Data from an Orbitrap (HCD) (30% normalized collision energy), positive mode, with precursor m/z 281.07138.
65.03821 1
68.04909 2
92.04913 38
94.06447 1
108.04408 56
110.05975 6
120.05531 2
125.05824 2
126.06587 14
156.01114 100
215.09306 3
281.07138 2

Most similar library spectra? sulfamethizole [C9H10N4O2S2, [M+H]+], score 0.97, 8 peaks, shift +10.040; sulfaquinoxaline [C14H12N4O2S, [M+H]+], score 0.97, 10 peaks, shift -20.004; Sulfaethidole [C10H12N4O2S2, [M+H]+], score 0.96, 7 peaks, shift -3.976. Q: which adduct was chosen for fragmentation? [M+H]+. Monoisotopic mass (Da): 280.0630. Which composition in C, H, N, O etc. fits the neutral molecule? C11H12N4O3S. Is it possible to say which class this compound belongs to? Benzene and substituted derivatives / Benzenesulfonamides. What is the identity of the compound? Sulfalene. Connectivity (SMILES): COc1nccnc1NS(=O)(=O)c1ccc(N)cc1.
